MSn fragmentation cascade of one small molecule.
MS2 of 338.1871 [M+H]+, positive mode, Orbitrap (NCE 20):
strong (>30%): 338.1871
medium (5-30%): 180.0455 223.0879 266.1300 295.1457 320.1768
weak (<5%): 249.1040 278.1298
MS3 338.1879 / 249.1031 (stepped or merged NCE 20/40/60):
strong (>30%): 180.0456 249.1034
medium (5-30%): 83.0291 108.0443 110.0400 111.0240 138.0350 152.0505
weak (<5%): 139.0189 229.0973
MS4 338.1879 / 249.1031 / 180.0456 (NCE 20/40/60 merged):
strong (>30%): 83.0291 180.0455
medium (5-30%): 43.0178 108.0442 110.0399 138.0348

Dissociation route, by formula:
C17H25FN3O3+, minus C4H11NO gives C13H14FN2O2+, minus C4H7N gives C9H7FNO2+
Which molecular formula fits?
C17H24FN3O3
Give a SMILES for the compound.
CCC(CO)N1CCN(C(=O)c2cc(NC(C)=O)ccc2F)CC1
Identify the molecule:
N-{4-fluoro-3-[4-(1-hydroxybutan-2-yl)piperazine-1-carbonyl]phenyl}acetamide
